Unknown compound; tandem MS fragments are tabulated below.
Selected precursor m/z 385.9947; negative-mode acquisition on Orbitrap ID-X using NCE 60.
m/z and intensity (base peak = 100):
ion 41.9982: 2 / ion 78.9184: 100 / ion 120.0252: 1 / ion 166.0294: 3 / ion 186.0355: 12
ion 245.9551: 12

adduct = [M-H]-
formula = C17H11BrFN3O2
name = ERK5-IN-2
smiles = O=C(Nc1cccnc1)c1cc(C(=O)c2c(F)cccc2Br)c[nH]1
